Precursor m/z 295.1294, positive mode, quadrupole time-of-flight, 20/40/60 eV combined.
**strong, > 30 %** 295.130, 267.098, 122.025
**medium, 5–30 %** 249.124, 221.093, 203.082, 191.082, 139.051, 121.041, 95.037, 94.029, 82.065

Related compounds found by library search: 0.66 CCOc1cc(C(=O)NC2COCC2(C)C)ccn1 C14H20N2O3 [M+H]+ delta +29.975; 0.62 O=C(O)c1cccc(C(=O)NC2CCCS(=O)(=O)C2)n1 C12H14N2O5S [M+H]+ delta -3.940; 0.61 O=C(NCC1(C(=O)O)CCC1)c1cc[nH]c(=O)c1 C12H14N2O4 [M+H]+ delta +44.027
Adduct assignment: [M+H]+
Which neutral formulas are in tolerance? C15H22N2S2 (-1.1 ppm), C10H14F4N6 (+1.8 ppm), C14H18N2O5 (+1.9 ppm); 30 CHNOPSFCl formulas within 10 ppm
Give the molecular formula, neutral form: C14H18N2O5
Note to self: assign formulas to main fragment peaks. 267.098 C12H15N2O5+, 221.093 C11H13N2O3+, 203.082 C11H11N2O2+, 139.051 C6H7N2O2+, 122.025 C6H4NO2+
Name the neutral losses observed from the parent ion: C2H4 (ethylene) to 267.098
Which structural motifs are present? carboxylic acid; amide; pyridine
Proposed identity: 4-(2-ethoxypyridine-4-amido)oxane-4-carboxylic acid
Deduced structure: CCOc1cc(C(=O)NC2(C(=O)O)CCOCC2)ccn1
